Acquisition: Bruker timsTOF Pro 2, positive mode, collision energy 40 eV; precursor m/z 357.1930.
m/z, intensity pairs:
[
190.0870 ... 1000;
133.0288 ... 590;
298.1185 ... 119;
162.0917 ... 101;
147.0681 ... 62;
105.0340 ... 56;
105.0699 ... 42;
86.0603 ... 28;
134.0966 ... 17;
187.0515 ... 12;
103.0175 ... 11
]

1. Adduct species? [M+H]+
2. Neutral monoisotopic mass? 356.1848
3. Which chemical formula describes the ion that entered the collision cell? C19H25N4O3+
4. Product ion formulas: 298.1185 C16H16N3O3+; 190.0870 C11H12NO2+; 133.0288 C8H5O2+
5. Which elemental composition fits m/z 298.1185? C16H16N3O3+
6. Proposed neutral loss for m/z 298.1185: C3H9N
7. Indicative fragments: 105.0340 = benzoyl
8. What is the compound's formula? C19H24N4O3
9. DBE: 10
10. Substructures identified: amide; benzene ring; piperidine
11. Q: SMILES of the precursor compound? CN(CC)C(=O)c1cccc(C(=O)N2CCC(c3nc(C)no3)CC2)c1
